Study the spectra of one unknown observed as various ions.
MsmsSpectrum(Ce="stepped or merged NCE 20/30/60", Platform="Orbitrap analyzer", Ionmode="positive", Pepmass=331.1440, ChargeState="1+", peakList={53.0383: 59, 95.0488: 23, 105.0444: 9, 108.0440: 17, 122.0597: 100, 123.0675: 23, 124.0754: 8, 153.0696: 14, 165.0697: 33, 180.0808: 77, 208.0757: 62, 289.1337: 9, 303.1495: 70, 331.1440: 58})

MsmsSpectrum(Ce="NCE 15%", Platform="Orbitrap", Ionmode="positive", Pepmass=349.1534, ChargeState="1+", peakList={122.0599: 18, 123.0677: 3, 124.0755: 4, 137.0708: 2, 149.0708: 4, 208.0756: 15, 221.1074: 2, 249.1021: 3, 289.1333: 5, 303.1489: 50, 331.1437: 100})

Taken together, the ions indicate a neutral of 348.1473 from 331.1440 as [M+H-H2O]+, 348.1461 from 349.1534 as [M+H]+.
1. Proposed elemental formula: C21H20N2O3
2. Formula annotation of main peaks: from the [M+H]+ precursor, 331.1437 C21H19N2O2+, 303.1489 C20H19N2O+, 289.1333 C19H17N2O+, 208.0756 C14H10NO+, 122.0599 C7H8NO+
3. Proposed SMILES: CC(=NNC(=O)C(O)(c1ccccc1)c1ccccc1)c1ccc(C)o1
